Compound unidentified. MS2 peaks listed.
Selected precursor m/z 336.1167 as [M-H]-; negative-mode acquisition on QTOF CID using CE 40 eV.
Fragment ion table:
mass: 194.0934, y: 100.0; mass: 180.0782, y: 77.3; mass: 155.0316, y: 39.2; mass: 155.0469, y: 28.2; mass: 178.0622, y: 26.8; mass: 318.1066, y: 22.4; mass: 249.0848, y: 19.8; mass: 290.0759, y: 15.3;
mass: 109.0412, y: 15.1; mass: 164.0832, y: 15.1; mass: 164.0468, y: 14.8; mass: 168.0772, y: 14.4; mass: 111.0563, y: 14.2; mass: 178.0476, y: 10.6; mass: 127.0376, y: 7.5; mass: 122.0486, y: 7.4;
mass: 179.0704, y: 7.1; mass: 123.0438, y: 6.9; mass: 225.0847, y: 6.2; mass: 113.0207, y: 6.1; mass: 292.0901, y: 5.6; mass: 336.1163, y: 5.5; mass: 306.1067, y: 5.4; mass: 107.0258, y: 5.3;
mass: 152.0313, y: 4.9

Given [M-H]-, one obtains M = 336.1167 + 1.0073 = 337.1240 Da.
formula_candidates=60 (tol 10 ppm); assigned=C16H17F2N3O3; error=+0.5 ppm; rdbe=9
Here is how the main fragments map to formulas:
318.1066 C16H14F2N3O2-, loss of water (H2O)
194.0934 C9H12N3O2-, loss of C7H4F2O
180.0782 C8H10N3O2-, loss of C8H6F2O
178.0622 C8H8N3O2-, loss of C8H8F2O
155.0316 C8H5F2O-, loss of C8H11N3O2
Likely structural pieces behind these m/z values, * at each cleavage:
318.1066 *c1cc(N2CCOC(c3ccc(F)c(F)c3)C2)nc(COC)n1
178.0622 *c1nc(O)cc(N2CCOC(*)C2)n1
So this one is 6-[2-(3,4-difluorophenyl)morpholin-4-yl]-2-(methoxymethyl)pyrimidin-4-ol, C16H17F2N3O3, with SMILES COCc1nc(O)cc(N2CCOC(c3ccc(F)c(F)c3)C2)n1.
